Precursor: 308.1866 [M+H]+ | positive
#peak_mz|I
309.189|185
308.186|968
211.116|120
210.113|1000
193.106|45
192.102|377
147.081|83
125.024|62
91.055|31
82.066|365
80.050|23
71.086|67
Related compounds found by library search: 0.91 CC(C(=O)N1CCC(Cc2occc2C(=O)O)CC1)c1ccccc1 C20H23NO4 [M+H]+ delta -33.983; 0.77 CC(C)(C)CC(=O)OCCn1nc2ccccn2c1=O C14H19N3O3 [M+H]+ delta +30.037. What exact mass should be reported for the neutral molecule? 307.1784. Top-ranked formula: C17H25NO4. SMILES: CC(C)C(C)C(=O)N1CCC(Cc2occc2C(=O)O)CC1. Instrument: Bruker timsTOF Pro 2. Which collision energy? stepped 20/40/60 eV. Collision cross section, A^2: 174.7.
